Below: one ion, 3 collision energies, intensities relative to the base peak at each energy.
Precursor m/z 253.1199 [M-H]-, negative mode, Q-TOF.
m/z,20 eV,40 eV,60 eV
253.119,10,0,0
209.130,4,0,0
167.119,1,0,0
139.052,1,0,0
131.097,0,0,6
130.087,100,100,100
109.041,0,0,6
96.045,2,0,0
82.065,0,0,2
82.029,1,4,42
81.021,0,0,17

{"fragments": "130.087 C6H12NO2-; 82.029 C4H4NO-", "formula": "C12H18N2O4", "smiles": "CCC(C)C(NC(=O)Cc1cc(C)on1)C(=O)O"}
